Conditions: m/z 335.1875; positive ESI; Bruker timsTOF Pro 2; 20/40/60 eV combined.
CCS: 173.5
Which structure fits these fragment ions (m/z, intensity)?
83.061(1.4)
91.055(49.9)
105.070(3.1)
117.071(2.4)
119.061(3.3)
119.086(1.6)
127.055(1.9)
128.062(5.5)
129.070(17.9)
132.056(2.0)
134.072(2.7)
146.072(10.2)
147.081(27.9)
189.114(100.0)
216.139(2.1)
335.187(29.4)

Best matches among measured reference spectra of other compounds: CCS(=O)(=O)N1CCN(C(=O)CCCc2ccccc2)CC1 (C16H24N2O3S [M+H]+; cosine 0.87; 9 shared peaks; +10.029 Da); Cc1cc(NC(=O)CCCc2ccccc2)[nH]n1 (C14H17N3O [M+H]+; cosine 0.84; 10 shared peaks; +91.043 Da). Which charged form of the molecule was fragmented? [M+H]+. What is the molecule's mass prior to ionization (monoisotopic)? 334.1794. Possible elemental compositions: C9H25ClF2N8O (-1.7 ppm), C20H22N4O (+2.6 ppm), C10H20F2N10O (+3.8 ppm); 31 CHNOPSFCl formulas within 10 ppm. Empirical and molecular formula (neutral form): C20H22N4O. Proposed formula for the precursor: C20H23N4O+. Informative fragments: 91.055 = benzyl/tropylium. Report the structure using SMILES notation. N#Cc1ccc(N2CCN(C(=O)CCCc3ccccc3)CC2)cn1.
